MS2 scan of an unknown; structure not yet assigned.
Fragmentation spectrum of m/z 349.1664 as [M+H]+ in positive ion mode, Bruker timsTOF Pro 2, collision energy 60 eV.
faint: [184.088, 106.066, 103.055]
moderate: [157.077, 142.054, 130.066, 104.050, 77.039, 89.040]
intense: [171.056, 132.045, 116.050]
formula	C20H20N4O2
smiles	CC(=O)N(C)Cc1ccccc1NC(=O)c1ccn(-c2ccccc2)n1
